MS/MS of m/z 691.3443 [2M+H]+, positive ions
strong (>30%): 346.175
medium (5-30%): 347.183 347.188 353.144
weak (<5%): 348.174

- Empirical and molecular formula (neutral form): C18H23N3O4
- PRECURSOR_FORMULA: C36H47N6O8+
- MS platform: Bruker timsTOF Pro 2
- CE: 20 eV
- Collision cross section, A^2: 256.0
